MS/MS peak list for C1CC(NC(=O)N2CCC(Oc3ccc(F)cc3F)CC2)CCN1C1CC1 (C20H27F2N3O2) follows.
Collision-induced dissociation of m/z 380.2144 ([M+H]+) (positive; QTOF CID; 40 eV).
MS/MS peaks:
m (5-30%):
110.0606	122.0972	212.0526	214.1048	240.0840
s (>30%):
124.1127	167.1185
Ion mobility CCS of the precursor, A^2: 194.2
